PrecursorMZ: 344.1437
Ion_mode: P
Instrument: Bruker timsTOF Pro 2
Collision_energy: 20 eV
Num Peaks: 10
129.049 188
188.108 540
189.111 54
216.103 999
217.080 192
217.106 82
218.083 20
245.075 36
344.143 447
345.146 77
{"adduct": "[M+H]+", "candidate_formulas": "C18H21N3O2S (+2.8 ppm), C11H18FN9OS (+7.3 ppm), C23H21NS (-8.9 ppm), C12H26ClN3O4S (+9.2 ppm); 61 CHNOPSFCl formulas within 10 ppm", "formula": "C18H21N3O2S", "fragments": "245.075 C13H13N2OS+; 217.080 C12H13N2S+; 216.103 C13H14NO2+; 188.108 C12H14NO+; 129.049 C5H9N2S+", "smiles": "CCc1ncsc1NC(=O)C(c1ccccc1)N1CCCCC1=O"}
